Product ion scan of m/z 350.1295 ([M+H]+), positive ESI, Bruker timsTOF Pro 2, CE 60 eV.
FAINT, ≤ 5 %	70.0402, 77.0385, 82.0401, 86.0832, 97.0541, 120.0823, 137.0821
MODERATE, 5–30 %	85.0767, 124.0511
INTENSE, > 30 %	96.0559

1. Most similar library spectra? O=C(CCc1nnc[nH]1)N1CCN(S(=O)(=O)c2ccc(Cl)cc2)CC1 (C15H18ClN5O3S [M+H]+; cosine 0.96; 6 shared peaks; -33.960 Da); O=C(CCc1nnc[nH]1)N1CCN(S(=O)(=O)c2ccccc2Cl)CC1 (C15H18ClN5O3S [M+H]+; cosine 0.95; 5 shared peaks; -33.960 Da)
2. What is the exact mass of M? 349.1209
3. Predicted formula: C15H19N5O3S
4. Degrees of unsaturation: 9
5. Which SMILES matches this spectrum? c1nnc(CCC(=O)N2CCN(S(=O)(=O)c3ccccc3)CC2)[nH]1
